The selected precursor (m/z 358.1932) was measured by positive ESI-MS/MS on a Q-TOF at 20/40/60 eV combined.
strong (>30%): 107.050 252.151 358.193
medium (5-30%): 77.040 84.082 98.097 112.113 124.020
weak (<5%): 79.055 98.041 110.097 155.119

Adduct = [M+H]+
Neutral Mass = 357.1853
Formula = C20H24FN3O2
Rdbe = 10
Groups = amide, phenol, tertiary amine, benzene ring, pyridine, pyrrolidine, aryl fluoride
Smiles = CCN1CCCC1CN(Cc1ccc(O)cc1)C(=O)c1ccncc1F
Name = N-[(1-ethylpyrrolidin-2-yl)methyl]-3-fluoro-N-[(4-hydroxyphenyl)methyl]pyridine-4-carboxamide
